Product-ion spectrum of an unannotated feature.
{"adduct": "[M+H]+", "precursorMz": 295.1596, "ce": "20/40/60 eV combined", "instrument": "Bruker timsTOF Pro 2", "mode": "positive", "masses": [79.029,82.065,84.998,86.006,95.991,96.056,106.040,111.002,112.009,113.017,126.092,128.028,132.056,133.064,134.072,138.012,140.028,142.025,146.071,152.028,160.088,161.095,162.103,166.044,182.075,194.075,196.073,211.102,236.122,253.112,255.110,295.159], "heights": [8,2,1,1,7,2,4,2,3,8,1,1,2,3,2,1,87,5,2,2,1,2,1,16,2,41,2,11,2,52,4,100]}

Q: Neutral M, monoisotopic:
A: 294.1514
Q: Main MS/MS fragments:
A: 253.112 C11H17N4OS+; 211.102 C9H15N4S+; 194.075 C9H12N3S+; 166.044 C7H8N3S+; 140.028 C5H6N3S+; 113.017 C4H5N2S+; 95.991 C4H2NS+; 79.029 C4H3N2+
Q: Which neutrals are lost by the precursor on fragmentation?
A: C3H6 (propene) to 253.112
Q: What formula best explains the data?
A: C14H22N4OS
Q: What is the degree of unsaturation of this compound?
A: 6
Q: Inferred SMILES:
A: CC(=O)NC1CCN(c2ccc(SC(C)C)nn2)CC1
